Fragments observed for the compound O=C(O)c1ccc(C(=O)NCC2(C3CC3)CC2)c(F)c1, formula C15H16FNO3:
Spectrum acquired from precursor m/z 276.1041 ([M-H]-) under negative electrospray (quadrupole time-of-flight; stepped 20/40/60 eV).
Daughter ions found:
s 30-100%: m/z 89.0278, 117.0216, 212.1083, 232.1147, 276.1046
m 5-30%: m/z 88.0198, 194.0973
w 0-5%: m/z 131.0374
